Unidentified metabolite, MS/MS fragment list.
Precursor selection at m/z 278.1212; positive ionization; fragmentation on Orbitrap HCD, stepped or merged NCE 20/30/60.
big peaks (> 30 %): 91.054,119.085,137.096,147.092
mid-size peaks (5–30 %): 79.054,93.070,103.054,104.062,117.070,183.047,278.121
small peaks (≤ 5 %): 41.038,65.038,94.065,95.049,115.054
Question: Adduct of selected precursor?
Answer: [M+H]+
Question: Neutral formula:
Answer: C15H19NO2S
Question: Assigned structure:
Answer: Cc1cc(C)c(S(=O)(=O)n2cc(C)cc2C)c(C)c1
